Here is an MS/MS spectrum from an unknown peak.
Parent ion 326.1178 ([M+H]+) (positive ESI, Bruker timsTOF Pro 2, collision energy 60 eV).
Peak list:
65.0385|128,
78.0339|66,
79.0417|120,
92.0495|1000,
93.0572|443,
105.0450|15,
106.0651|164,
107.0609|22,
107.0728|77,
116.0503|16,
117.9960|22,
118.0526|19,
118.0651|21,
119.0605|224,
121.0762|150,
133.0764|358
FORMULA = C14H19N3O4S
GROUPS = methoxy; sulfonamide; pyridine
SMILES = o1nc(C)c(S(=O)(=O)N(CCOC)Cc2ccccn2)c1C
NAME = N-(2-methoxyethyl)-3,5-dimethyl-N-[(pyridin-2-yl)methyl]-1,2-oxazole-4-sulfonamide
